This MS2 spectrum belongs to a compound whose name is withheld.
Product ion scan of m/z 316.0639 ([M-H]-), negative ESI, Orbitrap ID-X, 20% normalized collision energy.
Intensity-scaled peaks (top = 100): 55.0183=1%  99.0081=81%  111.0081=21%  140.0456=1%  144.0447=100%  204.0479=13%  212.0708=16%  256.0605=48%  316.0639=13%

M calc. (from [M-H]-): 316.0639 + 1.0073 = 317.0712 Da
We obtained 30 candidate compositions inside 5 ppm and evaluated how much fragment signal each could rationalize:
C9H12FN7O3S +1.7 ppm, 100%
C8H14ClF2N5O4 +3.0 ppm, 100%
C16H15NO4S -3.2 ppm, 100%
C8H17ClFN5O3S -4.1 ppm, 100%
C14H14F3NO2S +4.5 ppm, 100%
Tied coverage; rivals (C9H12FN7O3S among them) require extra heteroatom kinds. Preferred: C16H15NO4S, -3.2 ppm, RDBE 10.
Interpreting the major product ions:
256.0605 C14H10NO4-, loss of C2H4S
212.0708 C13H10NO2-, loss of C3H4O2S
204.0479 C11H10NOS-, loss of C5H4O3
144.0447 C9H6NO-, loss of C7H8O3S
111.0081 C5H3O3-, loss of C11H11NOS
99.0081 C4H3O3-, loss of C12H11NOS
Pieces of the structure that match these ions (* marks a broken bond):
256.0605 *C1=C(C(=O)c2ccccc2)CC(CC(=O)O)C(=O)N1*
204.0479 *C(C(=O)c1ccccc1)=C1SCCN1*
111.0081 *CC(CC(=O)O)C(*)=O
99.0081 *C(=O)C(*)CC(=O)O
Verdict: O=C(O)CC1CC(C(=O)c2ccccc2)=C2SCCN2C1=O (formula C16H15NO4S).
Isomers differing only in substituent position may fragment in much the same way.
